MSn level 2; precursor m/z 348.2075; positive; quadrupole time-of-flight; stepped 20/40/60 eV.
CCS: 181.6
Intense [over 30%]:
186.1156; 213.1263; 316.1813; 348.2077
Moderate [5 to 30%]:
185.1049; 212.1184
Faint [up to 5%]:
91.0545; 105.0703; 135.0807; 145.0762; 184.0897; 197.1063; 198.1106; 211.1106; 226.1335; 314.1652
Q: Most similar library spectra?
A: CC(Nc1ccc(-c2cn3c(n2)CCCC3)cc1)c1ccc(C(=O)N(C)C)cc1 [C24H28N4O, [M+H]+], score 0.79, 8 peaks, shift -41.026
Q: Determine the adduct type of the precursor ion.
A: [M+H]+
Q: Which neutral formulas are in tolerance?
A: C14H27ClFN7 (+0.5 ppm), C22H25N3O (+1.3 ppm), C20H30NO2P (-3.4 ppm), C16H27F2N3O3 (-5.3 ppm), C13H28F3N3O4 (-8.5 ppm); 27 CHNOPSFCl formulas within 10 ppm
Q: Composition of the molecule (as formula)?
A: C22H25N3O
Q: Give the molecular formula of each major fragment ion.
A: 316.1813 C21H22N3+, 212.1184 C13H14N3+, 197.1063 C13H13N2+, 186.1156 C12H14N2+, 105.0703 C8H9+
Q: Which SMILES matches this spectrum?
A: COCc1ccc(CNc2cccc(-c3cn4c(n3)CCCC4)c2)cc1
